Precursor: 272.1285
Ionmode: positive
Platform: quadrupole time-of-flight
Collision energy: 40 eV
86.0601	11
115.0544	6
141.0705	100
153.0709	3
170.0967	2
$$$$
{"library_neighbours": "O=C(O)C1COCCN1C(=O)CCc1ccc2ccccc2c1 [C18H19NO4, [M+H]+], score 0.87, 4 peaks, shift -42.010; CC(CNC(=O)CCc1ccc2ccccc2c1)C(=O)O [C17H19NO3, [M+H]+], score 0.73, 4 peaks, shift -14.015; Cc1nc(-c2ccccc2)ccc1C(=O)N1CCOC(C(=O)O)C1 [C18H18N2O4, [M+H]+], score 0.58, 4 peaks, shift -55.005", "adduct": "[M+H]+", "formula": "C16H17NO3", "fragments": "153.0709 C12H9+; 141.0705 C11H9+; 86.0601 C4H8NO+", "groups": "carboxylic acid; amide; benzene ring", "smiles": "O=C(O)C(C)CNC(=O)Cc1cccc2ccccc12", "name": "2-methyl-3-[2-(naphthalen-1-yl)acetamido]propanoic acid"}
